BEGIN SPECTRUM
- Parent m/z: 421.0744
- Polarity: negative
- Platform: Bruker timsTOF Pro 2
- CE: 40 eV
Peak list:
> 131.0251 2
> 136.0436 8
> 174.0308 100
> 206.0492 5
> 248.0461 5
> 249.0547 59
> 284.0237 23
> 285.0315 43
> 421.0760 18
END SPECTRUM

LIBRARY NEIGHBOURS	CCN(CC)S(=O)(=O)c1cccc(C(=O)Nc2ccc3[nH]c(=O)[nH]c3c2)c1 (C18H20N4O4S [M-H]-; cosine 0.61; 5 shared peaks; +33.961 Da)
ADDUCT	[M-H]-
NEUTRAL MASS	422.0816
FORMULA	C18H19ClN4O4S
SMILES	CCN(CC)S(=O)(=O)c1cc(C(=O)Nc2ccc3[nH]c(=O)[nH]c3c2)ccc1Cl
